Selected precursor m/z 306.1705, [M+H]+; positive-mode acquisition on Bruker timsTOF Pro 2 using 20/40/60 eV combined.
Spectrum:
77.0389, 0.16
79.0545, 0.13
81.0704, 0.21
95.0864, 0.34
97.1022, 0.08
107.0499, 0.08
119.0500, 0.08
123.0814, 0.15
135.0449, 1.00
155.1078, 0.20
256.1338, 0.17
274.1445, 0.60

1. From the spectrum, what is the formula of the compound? C17H23NO4
2. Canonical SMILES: C1CCC(CC(=O)NCc2cccc(C(=O)O)c2)CC1OC
